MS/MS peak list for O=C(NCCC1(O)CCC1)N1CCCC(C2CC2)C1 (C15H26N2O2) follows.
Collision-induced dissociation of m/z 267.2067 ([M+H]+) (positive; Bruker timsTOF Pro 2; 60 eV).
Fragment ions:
MID (5-30%): m/z 109.0881	108.0810	98.0965	95.0858	94.0655	91.0547	84.0810	83.0725	80.0493	68.0500	65.0396
HIGH (30-100%): m/z 124.1125	110.0969	96.0803	82.0653	81.0702	79.0545	77.0389	70.0653	67.0546
Ion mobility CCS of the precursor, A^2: 167.0
